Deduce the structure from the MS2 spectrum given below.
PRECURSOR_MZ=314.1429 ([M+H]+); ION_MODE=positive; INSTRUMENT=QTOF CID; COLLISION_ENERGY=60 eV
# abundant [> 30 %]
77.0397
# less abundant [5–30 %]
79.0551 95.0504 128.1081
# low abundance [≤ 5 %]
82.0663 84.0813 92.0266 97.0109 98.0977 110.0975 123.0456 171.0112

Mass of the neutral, [M+H]+ basis: 314.1429 - 1.0073 = 313.1356 Da
Mass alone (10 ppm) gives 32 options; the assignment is C15H23NO4S, error +2.7 ppm, RDBE 5.
Breaking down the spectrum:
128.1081 C7H14NO+, loss of C8H10O3S
95.0504 C6H7O+, loss of C9H17NO3S
92.0266 C6H4O+, loss of C9H20NO3S
84.0813 C5H10N+, loss of C10H14O4S
79.0551 C6H7+, loss of C9H17NO4S
77.0397 C6H5+, loss of C9H19NO4S; phenyl
Fragment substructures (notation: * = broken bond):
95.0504 *Oc1ccccc1*
92.0266 *Oc1ccccc1*
79.0551 *c1ccccc1*
77.0397 *c1ccccc1*
The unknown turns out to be 4-(2-methoxybenzenesulfonyl)-2-(propan-2-yl)-1,4-oxazepane; its formula is C15H23NO4S and its SMILES is COc1ccccc1S(=O)(=O)N1CCCOC(C(C)C)C1.
